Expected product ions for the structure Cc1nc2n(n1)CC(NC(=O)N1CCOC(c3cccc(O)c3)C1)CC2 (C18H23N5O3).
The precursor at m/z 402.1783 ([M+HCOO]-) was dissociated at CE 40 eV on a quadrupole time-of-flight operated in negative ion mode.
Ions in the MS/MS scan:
tall (above 30% of base peak): 121.030; 148.077; 178.088 | medium (5-30%): 135.045 | short (below 5%): 146.061; 177.078; 204.067; 356.173
Ion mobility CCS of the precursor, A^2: 198.3
